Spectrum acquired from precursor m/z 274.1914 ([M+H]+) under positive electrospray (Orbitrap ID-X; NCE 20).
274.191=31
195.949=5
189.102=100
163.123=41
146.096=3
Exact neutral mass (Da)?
273.1841
Possible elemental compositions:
C16H23N3O (0.0 ppm), C13H24FN3O2 (-4.1 ppm), C11H23F4N3 (+4.8 ppm)
Assigned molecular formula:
C16H23N3O
SMILES:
O=C(NC1CCCC1)N1CCC(c2ccccn2)CC1
